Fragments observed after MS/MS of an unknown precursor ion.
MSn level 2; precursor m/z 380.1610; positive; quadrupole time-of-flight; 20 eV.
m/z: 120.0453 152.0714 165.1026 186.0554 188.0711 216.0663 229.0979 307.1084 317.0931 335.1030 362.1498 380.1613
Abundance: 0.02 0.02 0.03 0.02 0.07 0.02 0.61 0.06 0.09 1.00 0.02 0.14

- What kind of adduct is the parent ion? [M+H]+
- Elemental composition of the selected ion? C21H22N3O4+
- Label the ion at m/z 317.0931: C19H13N2O3+
- Detected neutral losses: C2H7N (dimethylamine or ethylamine) to 335.1030
- Best-fit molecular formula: C21H21N3O4
- Output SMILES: CCN1C(=O)c2ccccc2N2C(=O)CCC12C(=O)Nc1cccc(OC)c1
- Chemical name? 4-ethyl-N-(3-methoxyphenyl)-1,5-dioxo-1H,2H,3H,3aH,4H,5H-pyrrolo[1,2-a]quinazoline-3a-carboxamide
